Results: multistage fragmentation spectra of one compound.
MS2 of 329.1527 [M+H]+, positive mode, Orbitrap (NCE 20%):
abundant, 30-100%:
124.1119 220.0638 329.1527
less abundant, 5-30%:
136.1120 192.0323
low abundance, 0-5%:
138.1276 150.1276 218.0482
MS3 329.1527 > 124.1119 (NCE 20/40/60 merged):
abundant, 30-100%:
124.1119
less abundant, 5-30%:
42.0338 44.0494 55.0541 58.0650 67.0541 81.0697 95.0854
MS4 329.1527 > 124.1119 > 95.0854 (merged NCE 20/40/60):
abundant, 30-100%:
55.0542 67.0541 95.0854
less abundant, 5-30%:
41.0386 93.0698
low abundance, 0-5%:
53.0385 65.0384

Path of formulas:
C18H22ClN4+ -(C10H8ClN3)-> C8H14N+ -(CH3N)-> C7H11+
Molecular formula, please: C18H21ClN4. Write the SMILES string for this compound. Clc1ccc2nc(N3CC(N4CC5CCCC5C4)C3)cnc2c1.
